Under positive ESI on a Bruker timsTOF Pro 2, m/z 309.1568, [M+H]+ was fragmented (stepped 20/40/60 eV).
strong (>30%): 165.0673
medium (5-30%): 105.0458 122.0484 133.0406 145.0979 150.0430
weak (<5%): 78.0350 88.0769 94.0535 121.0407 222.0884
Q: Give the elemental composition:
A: C14H20N4O4
Q: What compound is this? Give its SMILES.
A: COc1ccc(NC(=O)NCC(=O)N2CCOCC2)c(C)n1
